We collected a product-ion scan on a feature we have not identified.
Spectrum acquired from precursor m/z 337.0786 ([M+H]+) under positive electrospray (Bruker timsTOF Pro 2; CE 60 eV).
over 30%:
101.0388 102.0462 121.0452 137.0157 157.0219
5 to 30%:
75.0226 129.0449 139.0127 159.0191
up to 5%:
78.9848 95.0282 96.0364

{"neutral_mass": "336.0711", "precursor_ion": "C13H19ClFN2O3S+", "fragments": "157.0219 C8H7ClF+; 137.0157 C8H6Cl+; 121.0452 C8H6F+; 102.0462 C8H6+; 101.0388 C8H5+", "formula": "C13H18ClFN2O3S", "rdbe": "5", "smiles": "CC(C)(NS(C)(=O)=O)C(=O)NCCc1ccc(F)cc1Cl"}
